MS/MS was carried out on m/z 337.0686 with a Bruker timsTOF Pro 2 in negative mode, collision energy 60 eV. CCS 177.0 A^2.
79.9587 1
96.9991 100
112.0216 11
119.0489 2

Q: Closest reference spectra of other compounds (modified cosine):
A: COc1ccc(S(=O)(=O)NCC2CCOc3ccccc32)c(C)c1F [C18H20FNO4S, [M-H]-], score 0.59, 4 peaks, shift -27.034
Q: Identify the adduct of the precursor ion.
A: [M-H]-
Q: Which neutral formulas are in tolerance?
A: C15H18N2O3S2 (0.0 ppm), C12H14ClF3N4O2 (+0.4 ppm), C10H19ClN6OS2 (+2.5 ppm), C9H20FO10P (-5.7 ppm); 110 CHNOPSFCl formulas within 10 ppm
Q: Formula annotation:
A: C15H18N2O3S2
Q: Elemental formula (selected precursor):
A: C15H17N2O3S2-
Q: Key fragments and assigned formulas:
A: 112.0216 C5H6NS-; 96.9991 C4H3NS-
Q: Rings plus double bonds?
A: 8
Q: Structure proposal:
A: CCc1csc(C(C)NS(=O)(=O)c2cccc3c2OCC3)n1
